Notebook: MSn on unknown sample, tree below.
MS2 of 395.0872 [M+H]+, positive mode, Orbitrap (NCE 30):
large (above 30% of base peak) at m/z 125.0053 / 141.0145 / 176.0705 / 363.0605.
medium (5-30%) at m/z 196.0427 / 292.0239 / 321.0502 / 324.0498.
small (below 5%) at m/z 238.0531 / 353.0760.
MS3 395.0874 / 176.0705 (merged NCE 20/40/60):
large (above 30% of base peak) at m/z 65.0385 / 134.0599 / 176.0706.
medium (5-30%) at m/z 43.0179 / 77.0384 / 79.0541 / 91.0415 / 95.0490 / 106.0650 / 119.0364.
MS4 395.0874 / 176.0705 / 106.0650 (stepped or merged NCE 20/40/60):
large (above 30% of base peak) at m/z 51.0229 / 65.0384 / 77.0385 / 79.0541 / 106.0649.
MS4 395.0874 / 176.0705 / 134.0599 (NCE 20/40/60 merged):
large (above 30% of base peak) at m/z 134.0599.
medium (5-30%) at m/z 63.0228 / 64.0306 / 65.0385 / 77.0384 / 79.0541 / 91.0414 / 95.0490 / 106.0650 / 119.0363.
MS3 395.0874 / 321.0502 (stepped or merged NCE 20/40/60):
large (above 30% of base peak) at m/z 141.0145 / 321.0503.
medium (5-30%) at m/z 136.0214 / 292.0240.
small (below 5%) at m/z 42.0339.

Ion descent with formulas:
C18H17F2N2O4S+, minus C3H6O2 gives C15H11F2N2O2S+
- Molecular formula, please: C18H16F2N2O4S
- Top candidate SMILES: COC(=O)c1c(NC(=O)c2c(F)cccc2F)sc2c1CCN(C(C)=O)C2
